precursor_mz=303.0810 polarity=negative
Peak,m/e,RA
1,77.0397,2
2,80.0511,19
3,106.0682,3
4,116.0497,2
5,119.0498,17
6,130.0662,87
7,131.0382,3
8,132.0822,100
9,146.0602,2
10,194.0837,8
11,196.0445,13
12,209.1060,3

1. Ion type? [M-H]-
2. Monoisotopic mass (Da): 304.0882
3. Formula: C15H16N2O3S
4. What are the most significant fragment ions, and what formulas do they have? 196.0445 C9H10NO2S-, 132.0822 C9H10N-, 130.0662 C9H8N-, 80.0511 C5H6N-
5. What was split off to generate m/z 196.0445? C6H5NO
6. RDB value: 9
7. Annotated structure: Cc1[nH]ccc1C(=O)N(C)C1CS(=O)(=O)c2ccccc21
8. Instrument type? Bruker timsTOF Pro 2
9. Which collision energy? 40 eV
10. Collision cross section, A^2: 170.6
